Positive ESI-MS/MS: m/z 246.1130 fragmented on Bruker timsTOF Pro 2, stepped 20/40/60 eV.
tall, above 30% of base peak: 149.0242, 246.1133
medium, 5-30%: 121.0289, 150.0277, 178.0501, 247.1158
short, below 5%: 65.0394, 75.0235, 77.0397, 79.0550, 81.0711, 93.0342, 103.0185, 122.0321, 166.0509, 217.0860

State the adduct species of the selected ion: [M+H]+
Elemental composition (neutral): C14H15NO3
What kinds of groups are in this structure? carboxylic acid, amide, benzene ring
Give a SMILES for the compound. C=C1CCN(C(=O)c2cccc(C(=O)O)c2)CC1
